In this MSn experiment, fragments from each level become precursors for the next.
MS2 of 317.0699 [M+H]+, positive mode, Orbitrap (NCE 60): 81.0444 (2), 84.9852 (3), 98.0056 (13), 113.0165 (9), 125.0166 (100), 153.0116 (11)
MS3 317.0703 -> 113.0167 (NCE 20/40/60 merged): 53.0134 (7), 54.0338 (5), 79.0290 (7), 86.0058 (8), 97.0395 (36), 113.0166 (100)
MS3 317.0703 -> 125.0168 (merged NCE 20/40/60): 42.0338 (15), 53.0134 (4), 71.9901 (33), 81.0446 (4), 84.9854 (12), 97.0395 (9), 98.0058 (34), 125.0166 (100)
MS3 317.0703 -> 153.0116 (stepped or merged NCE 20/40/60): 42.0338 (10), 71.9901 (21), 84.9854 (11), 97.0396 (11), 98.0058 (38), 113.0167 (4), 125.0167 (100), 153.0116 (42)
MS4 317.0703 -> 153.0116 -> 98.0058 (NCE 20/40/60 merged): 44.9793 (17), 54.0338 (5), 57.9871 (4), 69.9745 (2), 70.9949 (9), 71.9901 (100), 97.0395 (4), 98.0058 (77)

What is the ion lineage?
C14H13N4O3S+ -(C10H8N2O3)-> C4H5N2S+
C14H13N4O3S+ -(C9H8N2O3)-> C5H5N2S+
C14H13N4O3S+ -(C8H8N2O2)-> C6H5N2OS+ -(C2HNO)-> C4H4NS+
Empirical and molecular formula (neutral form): C14H12N4O3S. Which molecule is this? N'-(1,3-benzodioxol-5-ylmethylene)-2-(2-pyrimidinylsulfanyl)acetohydrazide. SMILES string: O=C(CSc1ncccn1)NN=Cc1ccc2c(c1)OCO2.
